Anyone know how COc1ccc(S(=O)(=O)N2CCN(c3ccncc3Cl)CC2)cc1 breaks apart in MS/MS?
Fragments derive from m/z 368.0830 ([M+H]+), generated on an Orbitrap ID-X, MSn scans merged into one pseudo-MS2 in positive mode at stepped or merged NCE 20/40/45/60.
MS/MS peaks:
Intense [30-100%]: [121.0759 [C7H9N2+]; 133.0760 [C8H9N2+]; 141.0213 [C6H6ClN2+]; 142.0291; 155.0369 [C7H8ClN2+]; 162.1025 [C9H12N3+]; 196.0635 [C9H11ClN3+]; 368.0826 [C16H19ClN3O3S+]]
Moderate [5-30%]: [78.0337 [C5H4N+]; 79.0416 [C5H5N+]; 92.0494; 113.0026; 114.0104 [C5H5ClN+]; 119.0603 [C7H7N2+]; 127.0182; 134.0838 [C8H10N2+]; 135.0916 [C8H11N2+]; 148.0868 [C8H10N3+]; 160.0869 [C9H10N3+]; 197.0713]
